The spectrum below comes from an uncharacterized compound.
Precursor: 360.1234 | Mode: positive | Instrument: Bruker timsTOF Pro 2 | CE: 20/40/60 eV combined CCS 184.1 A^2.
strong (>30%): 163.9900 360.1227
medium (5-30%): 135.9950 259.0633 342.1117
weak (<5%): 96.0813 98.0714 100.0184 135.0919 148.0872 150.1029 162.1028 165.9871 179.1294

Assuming [M+H]+, what neutral mass results? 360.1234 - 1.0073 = 359.1161 Da.
Accurate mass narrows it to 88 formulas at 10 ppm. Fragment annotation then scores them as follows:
C12H15F2N7O4 +2.1 ppm, 92%
C17H18ClN5O2 +3.4 ppm, 99%
C16H18N5O3P +3.9 ppm, 99%
The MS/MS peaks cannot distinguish C17H18ClN5O2 from C16H18N5O3P. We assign C17H18ClN5O2 (+3.4 ppm error, RDBE 11).
Explaining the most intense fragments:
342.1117 C17H17ClN5O+, loss of water (H2O)
259.0633 C14H12ClN2O+, loss of C3H7N3O
163.9900 C8H3ClNO+, loss of C9H16N4O
150.1029 C8H12N3+, loss of C9H7ClN2O2
135.9950 C7H3ClN+, loss of C10H16N4O2
Fragments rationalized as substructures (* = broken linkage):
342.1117 *C1(Cc2nncn2C)CCCN(C(=O)c2cc(C#N)ccc2Cl)C1
259.0633 *CC1(*)CCCN(C(=O)c2cc(C#N)ccc2Cl)C1
163.9900 *C(=O)c1cc(C#N)ccc1Cl
135.9950 *c1cc(C#N)ccc1Cl
Compound: c1cc(Cl)c(C(=O)N2CCCC(O)(Cc3nncn3C)C2)cc1C#N; Formula: C17H18ClN5O2
